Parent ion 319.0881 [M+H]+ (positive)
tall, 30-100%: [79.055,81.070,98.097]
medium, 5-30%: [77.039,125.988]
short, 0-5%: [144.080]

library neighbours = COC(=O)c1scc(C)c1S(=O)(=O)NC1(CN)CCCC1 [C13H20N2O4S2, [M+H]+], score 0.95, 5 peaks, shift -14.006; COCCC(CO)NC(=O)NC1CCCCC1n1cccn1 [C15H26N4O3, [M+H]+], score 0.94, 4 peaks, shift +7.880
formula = C13H19ClN2O3S
diagnostic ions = 77.039 = phenyl
smiles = COc1ccc(Cl)c(S(=O)(=O)NC2(CN)CCCC2)c1
instrument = Bruker timsTOF Pro 2
collision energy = 60 eV
ccs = 172.1
